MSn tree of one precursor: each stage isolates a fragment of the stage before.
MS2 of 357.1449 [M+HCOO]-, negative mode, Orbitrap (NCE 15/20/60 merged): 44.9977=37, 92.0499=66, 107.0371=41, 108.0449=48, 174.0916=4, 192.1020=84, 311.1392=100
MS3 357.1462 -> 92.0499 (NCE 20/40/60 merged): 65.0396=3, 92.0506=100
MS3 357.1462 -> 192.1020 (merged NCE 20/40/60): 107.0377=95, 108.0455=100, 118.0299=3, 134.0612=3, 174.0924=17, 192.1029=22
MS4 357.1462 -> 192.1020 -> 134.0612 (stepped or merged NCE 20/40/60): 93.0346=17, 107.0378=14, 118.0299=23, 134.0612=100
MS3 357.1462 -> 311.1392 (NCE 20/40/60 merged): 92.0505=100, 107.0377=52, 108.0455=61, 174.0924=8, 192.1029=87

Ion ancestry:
C19H21N2O5- -(C13H15NO5)-> C6H6N-
C19H21N2O5- -(C8H7NO3)-> C11H14NO2- -(C3H6O)-> C8H8NO-
C19H21N2O5- -(CH2O2)-> C18H19N2O3-
Q: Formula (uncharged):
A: C18H20N2O3
Q: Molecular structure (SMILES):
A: O=C(Nc1ccccc1)Nc1ccccc1OCC1CCCO1
Q: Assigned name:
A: N-phenyl-N'-[2-(tetrahydro-2-furanylmethoxy)phenyl]urea
